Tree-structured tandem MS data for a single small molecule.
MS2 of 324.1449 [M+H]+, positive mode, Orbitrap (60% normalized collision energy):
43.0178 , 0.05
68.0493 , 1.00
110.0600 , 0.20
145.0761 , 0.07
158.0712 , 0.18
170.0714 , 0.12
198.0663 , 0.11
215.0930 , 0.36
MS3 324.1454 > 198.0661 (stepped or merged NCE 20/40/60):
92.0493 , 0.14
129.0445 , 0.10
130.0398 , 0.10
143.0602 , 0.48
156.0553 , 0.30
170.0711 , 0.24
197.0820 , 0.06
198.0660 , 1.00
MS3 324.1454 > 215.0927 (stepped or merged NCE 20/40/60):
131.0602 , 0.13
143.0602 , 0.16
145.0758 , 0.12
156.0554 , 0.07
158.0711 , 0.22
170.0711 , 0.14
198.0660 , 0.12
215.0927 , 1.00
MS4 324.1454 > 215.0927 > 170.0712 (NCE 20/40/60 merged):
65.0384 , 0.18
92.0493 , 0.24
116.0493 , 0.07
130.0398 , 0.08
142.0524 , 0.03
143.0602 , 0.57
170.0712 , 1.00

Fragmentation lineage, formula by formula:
C17H18N5O2+ -(C6H10N2O)-> C11H8N3O+
C17H18N5O2+ -(C6H7NO)-> C11H11N4O+ -(CH3NO)-> C10H8N3+
Composition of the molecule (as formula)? C17H17N5O2
What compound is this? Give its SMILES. Cc1noc(C)c1CN1CC(O)=C(c2nc3ccccc3[nH]2)C1=N
